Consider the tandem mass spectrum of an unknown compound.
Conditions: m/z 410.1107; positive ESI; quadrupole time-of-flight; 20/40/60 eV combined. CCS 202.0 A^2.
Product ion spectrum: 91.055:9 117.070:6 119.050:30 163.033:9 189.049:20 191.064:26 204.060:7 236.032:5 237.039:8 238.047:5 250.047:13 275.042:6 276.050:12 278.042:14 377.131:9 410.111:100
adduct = [M+H]+
formula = C20H19N5OS2
smiles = Cc1ccc(-c2nnc(CSc3nc(N)c4c5c(sc4n3)CCCC5)o2)cc1
